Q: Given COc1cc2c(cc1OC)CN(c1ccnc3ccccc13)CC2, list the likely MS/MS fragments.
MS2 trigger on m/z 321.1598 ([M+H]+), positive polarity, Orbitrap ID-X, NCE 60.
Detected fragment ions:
strong (>30%): 157.0760 [C10H9N2+]
medium (5-30%): 305.1289 [C19H17N2O2+] 156.0681 [C10H8N2+]
weak (<5%): 145.0759 [C9H9N2+] 129.0572 [C9H7N+]
